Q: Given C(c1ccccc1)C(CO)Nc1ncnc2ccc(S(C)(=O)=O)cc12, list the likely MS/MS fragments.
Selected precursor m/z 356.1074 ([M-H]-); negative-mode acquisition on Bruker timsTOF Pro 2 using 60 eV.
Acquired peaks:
- over 30%: 169.0644, 143.0488, 248.0508 [C11H10N3O2S-], 156.0568 [C9H6N3-]
- 5 to 30%: 221.0387 [C10H9N2O2S-], 168.0568 [C10H6N3-], 233.0265, 170.0356, 131.0614 [C8H7N2-], 220.0185 [C9H6N3O2S-], 184.0515 [C10H6N3O-], 129.0461 [C8H5N2-], 142.0541
- up to 5%: 78.9863 [CH3O2S-]
